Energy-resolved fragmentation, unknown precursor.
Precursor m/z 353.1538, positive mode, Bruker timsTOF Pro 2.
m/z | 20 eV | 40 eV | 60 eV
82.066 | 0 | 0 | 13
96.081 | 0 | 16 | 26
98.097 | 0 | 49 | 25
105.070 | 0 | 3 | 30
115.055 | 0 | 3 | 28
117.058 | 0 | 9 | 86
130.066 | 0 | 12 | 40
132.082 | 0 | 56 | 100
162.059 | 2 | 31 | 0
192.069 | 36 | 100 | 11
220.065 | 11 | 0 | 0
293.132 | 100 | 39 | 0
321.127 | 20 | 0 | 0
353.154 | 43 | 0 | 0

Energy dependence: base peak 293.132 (C15H21N2O2S+) at low CE -> 132.082 (C9H10N+) at high CE.
- Adduct: [M+H]+
- Label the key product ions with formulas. 321.127 C16H21N2O3S+, 293.132 C15H21N2O2S+, 220.065 C8H14NO4S+, 192.069 C7H14NO3S+, 162.059 C6H12NO2S+, 132.082 C9H10N+, 130.066 C9H8N+, 117.058 C8H7N+
- Formula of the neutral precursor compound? C17H24N2O4S
- SMILES: COC(=O)C1(C)CCCN(S(=O)(=O)N2CCc3ccccc3C2)C1
